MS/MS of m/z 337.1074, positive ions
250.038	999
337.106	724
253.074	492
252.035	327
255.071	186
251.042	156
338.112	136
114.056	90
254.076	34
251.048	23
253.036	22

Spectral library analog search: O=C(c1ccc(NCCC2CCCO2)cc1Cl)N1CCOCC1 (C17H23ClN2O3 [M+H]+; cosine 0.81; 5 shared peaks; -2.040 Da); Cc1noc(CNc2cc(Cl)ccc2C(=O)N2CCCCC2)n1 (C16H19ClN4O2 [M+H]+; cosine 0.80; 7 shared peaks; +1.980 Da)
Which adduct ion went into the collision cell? [M+H]+
Which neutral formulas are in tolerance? C15H17ClN4O3 (+3.6 ppm), C13H18F6OS (+5.6 ppm), C9H18ClN8O2P (+6.7 ppm), C19H17N2O2P (-7.9 ppm), C11H19F3O8 (-9.2 ppm); 94 CHNOPSFCl formulas within 10 ppm
Give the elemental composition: C15H17ClN4O3
Composition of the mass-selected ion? C15H18ClN4O3+
What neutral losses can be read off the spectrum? C4H9NO (morpholine) to 250.038
Rings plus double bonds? 9
Which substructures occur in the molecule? amide; aniline nitrogen; benzene ring; morpholine; aryl chloride
Which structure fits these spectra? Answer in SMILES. Cc1nc(CNc2ccc(C(=O)N3CCOCC3)c(Cl)c2)no1
Proper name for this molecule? 3-chloro-N-[(5-methyl-1,2,4-oxadiazol-3-yl)methyl]-4-(morpholine-4-carbonyl)aniline
MS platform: Bruker timsTOF Pro 2
Energy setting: 20 eV
CCS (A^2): 242.9
